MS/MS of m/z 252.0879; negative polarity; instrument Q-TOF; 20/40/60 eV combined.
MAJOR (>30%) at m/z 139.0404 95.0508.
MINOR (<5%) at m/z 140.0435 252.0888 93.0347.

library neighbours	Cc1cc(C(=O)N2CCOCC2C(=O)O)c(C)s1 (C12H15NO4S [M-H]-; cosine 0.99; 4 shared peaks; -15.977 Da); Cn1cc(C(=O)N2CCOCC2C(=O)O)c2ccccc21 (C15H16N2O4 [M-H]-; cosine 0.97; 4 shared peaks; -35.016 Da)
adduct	[M-H]-
formula	C12H15NO5
smiles	Cc1cc(C(=O)N2CCOCC2C(=O)O)c(C)o1
